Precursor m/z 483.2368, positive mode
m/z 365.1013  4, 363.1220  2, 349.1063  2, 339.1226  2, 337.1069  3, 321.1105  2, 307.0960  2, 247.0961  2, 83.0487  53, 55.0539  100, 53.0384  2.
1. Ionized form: [M+H-H2O]+
2. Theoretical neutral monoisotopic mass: 500.2410
3. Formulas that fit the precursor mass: C20H40N2O10S (-0.6 ppm), C18H34F2N6O8 (-1.1 ppm), C22H29FN10O3 (-1.4 ppm), C28H36O8 (-1.9 ppm), C19H36ClF3N8S (-4.7 ppm); 115 CHNOPSFCl formulas within 5 ppm
4. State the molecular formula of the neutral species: C28H36O8
5. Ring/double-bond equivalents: 11
6. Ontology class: Phenylpropanoids and polyketides > Tannins
7. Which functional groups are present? ester, alcohol, methoxy, benzene ring
8. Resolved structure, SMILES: CC=C(C)C(=O)Oc1c(OC)c(OC)cc2c1-c1c(cc(OC)c(OC)c1OC)CC(C)(O)C(C)C2
9. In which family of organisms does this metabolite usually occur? Schisandraceae
10. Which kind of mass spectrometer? Orbitrap ID-X
11. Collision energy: NCE 60%
